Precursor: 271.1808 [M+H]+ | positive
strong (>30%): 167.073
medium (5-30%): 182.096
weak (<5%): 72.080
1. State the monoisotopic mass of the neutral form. 270.1732
2. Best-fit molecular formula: C17H22N2O
3. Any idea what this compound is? UNII-WC177DTO9Q
4. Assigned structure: O(CCN(C)C)C(C)(c1ccccc1)c1ccccn1
5. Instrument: Orbitrap ID-X
6. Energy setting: 60% (normalized)
